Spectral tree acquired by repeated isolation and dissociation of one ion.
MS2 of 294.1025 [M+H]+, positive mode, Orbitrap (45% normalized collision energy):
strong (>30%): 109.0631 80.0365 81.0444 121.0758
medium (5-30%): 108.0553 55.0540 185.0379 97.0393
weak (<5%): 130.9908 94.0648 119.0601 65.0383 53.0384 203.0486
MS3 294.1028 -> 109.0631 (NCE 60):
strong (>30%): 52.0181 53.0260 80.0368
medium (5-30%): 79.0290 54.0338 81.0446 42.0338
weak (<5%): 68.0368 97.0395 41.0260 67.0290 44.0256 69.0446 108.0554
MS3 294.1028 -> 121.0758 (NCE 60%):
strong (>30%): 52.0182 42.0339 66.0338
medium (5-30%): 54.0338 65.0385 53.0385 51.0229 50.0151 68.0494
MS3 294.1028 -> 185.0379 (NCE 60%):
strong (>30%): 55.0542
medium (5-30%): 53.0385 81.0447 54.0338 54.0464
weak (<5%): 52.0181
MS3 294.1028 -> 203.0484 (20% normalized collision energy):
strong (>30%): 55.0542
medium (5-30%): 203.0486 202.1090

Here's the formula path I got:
C12H16N5O2S+ -(C7H9N2O2S)-> C5H7N3+
C12H16N5O2S+ -(C5H7N3O2S)-> C7H9N2+
C12H16N5O2S+ -(C5H7N3)-> C7H9N2O2S+
{"formula": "C12H15N5O2S", "smiles": "CN(c1cnccn1)S(=O)(=O)c1cnn(C2CCC2)c1"}
